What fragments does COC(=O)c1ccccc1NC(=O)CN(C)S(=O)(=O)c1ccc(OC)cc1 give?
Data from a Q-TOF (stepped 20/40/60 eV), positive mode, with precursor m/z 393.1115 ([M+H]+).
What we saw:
strong (>30%): 77.039 107.050 171.012 214.054
medium (5-30%): 92.026 123.045 135.056 162.056 173.009 361.086
